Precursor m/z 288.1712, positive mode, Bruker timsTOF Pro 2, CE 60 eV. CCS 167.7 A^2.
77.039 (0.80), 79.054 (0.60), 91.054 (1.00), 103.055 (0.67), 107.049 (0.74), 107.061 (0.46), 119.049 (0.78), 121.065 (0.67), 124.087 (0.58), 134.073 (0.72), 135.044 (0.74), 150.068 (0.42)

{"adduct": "[M+H]+", "candidate_formulas": "C16H21N3O2 (+1.9 ppm), C14H26NO3P (-3.9 ppm), C11H22ClN7 (+4.9 ppm); 14 CHNOPSFCl formulas within 10 ppm", "formula": "C16H21N3O2", "fragments": "135.044 C8H7O2+; 134.073 C7H8N3+; 121.065 C8H9O+; 119.049 C8H7O+; 107.049 C7H7O+; 103.055 C8H7+; 91.054 C7H7+; 77.039 C6H5+", "diagnostic_ions": "91.054 = benzyl/tropylium; 77.039 = phenyl", "smiles": "COc1ccc(C(C)Nc2nc(C)cc(C)n2)cc1OC", "name": "N-[1-(3,4-dimethoxyphenyl)ethyl]-4,6-dimethylpyrimidin-2-amine"}
